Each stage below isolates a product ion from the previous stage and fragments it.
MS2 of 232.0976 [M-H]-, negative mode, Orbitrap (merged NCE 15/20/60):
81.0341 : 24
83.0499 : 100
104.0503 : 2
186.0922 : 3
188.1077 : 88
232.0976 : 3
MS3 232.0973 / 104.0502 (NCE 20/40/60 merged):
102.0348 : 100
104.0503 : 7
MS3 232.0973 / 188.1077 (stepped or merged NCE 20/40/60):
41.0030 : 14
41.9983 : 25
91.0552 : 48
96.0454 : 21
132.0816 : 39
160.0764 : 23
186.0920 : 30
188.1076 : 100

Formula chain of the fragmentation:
C13H14NO3-, minus C6H8O3 gives C7H6N-
C13H14NO3-, minus CO2 gives C12H14NO-
formula: C13H15NO3
smiles: O=C(O)C(c1ccccc1)N1CCCCC1=O
name: 2-(2-oxopiperidin-1-yl)-2-phenylacetic acid
